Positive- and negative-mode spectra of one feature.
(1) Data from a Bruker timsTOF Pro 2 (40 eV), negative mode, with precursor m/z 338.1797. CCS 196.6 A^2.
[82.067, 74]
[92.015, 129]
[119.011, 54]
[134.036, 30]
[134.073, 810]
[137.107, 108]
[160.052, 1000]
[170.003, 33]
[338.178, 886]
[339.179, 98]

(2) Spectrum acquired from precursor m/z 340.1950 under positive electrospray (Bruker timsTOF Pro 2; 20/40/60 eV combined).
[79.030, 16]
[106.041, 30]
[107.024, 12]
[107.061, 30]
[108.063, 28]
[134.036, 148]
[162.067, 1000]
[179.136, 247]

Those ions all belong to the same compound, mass 339.1870 from 338.1797 as [M-H]-; 339.1877 from 340.1950 as [M+H]+.
{"formula": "C16H23F2N5O", "fragments": "from the [M-H]- precursor, 160.052 C8H6N3O-; 137.107 C8H13N2-; 134.073 C7H8N3-; 119.011 C5HN3O-; 82.067 C5H8N-", "smiles": "CCC1CN(C(=O)Nc2cnc(C3CC3)nc2)CCN1CC(F)F"}
